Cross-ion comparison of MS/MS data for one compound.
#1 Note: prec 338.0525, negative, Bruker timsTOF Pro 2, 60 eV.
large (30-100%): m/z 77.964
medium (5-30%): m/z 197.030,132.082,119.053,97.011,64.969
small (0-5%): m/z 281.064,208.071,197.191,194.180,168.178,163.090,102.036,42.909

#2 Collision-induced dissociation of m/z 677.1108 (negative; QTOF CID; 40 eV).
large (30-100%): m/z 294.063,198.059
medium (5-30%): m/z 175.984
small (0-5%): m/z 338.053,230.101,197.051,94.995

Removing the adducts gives 339.0598 from 338.0525 as [M-H]-, 339.0590 from 677.1108 as [2M-H]-.
State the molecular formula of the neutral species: C15H17NO4S2
Formula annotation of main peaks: from the [2M-H]- precursor, 338.053 C15H16NO4S2-; 294.063 C14H16NO2S2-; 198.059 C9H12NO2S-; 175.984 C5H6NO2S2-
Compound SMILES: Cc1ccc(S(=O)(=O)NCCc2ccc(CC(=O)O)cc2)s1
